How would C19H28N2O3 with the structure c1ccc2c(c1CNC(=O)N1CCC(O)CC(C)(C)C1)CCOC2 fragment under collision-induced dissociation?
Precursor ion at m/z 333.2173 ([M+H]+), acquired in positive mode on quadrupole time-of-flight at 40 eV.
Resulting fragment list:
83.086:30 84.081:47 88.040:30 91.054:32 97.102:54 109.076:21 109.102:121 115.055:109 117.071:594 123.025:37 124.113:38 126.129:999 128.070:34 129.071:30 144.139:408 147.081:307 152.108:100 170.118:37
Ion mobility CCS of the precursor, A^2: 180.1
